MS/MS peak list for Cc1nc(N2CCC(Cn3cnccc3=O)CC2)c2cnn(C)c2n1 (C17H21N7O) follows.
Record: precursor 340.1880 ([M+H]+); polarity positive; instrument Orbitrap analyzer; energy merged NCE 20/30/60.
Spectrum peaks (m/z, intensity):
minor: 79.0542 [C6H7+] 81.0698 [C6H9+] 164.0932 [C7H10N5+] 202.1089 [C10H12N5+] 216.1247 [C11H14N5+]
moderate: 147.0666 [C7H7N4+] 176.0933 [C8H10N5+] 190.1089 [C9H12N5+] 340.1880 [C17H22N7O+]
major: 244.1557 [C13H18N5+]
